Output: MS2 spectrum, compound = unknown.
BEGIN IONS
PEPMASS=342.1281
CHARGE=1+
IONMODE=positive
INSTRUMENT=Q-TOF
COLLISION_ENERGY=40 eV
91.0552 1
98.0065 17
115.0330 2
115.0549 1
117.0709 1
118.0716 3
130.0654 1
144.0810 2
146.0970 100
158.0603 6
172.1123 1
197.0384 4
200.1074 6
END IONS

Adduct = [M+H]+
Formula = C18H19N3O2S
Smiles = O=C(NCc1nccs1)C1CC(=O)N(c2ccc3c(c2)CCC3)C1
